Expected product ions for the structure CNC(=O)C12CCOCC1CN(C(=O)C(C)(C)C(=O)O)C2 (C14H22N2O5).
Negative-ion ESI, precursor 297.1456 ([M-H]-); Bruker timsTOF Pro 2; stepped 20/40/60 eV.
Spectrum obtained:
{"masses": [86.0604, 108.0823, 154.0882, 166.1232, 178.1236, 183.1129, 253.1555], "heights": [8, 4, 2, 38, 15, 8, 100], "label": ["C4H8NO-", "C7H10N-", "C8H12NO2-", "C10H16NO-", "C11H16NO-", "C9H15N2O2-", "C13H21N2O3-"]}
CCS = 170.0
